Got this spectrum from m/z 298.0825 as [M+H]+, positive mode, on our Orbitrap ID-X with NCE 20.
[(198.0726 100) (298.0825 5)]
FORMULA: C13H13F2N3OS
FRAGMENTS: 198.0726 C10H10F2NO+
SMILES: CCCNc1c(F)cc(C(=O)Nc2nccs2)cc1F
